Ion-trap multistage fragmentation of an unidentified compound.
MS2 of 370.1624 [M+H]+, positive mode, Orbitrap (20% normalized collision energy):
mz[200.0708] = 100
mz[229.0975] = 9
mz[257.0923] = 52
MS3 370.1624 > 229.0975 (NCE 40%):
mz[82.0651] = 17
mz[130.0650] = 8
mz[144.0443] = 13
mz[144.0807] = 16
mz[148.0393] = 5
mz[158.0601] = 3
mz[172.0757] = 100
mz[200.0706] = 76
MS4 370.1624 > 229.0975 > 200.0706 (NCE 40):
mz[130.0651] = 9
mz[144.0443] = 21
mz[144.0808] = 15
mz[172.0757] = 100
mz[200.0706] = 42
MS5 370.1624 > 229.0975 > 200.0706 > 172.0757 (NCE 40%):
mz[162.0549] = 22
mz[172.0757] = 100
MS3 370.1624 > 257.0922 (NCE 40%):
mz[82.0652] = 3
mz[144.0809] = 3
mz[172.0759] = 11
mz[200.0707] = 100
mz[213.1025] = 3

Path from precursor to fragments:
C17H20N7O3+ -(C4H7N5O)-> C13H13N2O2+ -(CH3N)-> C12H10NO2+ -(CO)-> C11H10NO+
C17H20N7O3+ -(C3H7N5)-> C14H13N2O3+
Write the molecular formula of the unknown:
C17H19N7O3
Which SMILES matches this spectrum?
CC12CCC(=O)N1c1ccccc1C(=O)N2CC(=O)NCCn1ncnn1
